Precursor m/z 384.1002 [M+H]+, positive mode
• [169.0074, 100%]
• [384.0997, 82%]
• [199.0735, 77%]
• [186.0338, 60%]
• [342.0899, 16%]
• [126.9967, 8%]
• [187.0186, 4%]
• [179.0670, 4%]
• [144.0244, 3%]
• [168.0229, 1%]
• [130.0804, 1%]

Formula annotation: C17H16F3N3O2S. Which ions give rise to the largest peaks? 342.0899 C15H15F3N3OS+, 199.0735 C11H10F3+, 169.0074 C6H5N2O2S+. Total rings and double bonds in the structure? 10. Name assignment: 2-acetamido-N-[(1r,3r)-3-[4-(trifluoromethyl)phenyl]cyclobutyl]-1,3-thiazole-4-carboxamide. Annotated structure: CC(=O)Nc1nc(C(=O)NC2CC(c3ccc(C(F)(F)F)cc3)C2)cs1. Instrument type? Bruker timsTOF Pro 2. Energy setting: 20 eV. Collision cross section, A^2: 279.5.
